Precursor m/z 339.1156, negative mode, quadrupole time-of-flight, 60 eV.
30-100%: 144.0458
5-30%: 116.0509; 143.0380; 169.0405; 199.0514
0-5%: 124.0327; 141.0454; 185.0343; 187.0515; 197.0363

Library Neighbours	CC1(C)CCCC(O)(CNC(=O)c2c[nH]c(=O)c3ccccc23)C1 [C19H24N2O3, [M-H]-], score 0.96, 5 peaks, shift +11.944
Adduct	[M-H]-
Formula	C19H17FN2O3
Groups	amide; methoxy; benzene ring; pyridine; aryl fluoride
Smiles	c1(CCNC(=O)c2c[nH]c(=O)c3ccccc23)ccc(F)c(OC)c1
